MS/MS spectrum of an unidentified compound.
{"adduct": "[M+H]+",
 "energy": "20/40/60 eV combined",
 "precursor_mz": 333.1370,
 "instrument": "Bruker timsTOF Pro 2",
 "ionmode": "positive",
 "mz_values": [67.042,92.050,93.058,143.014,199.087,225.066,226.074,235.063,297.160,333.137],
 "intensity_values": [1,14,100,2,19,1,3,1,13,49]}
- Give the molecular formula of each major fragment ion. 297.160 C18H21N2O2+, 199.087 C12H11N2O+, 93.058 C6H7N+, 92.050 C6H6N+
- Ion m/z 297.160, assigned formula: C18H21N2O2+
- Which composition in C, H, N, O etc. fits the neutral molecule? C18H21ClN2O2
- Sum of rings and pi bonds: 9
- Compound: N-{3-chloro-4-[(pyridin-3-yl)methoxy]phenyl}-3,3-dimethylbutanamide
- Report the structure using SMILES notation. CC(C)(C)CC(=O)Nc1ccc(OCc2cccnc2)c(Cl)c1
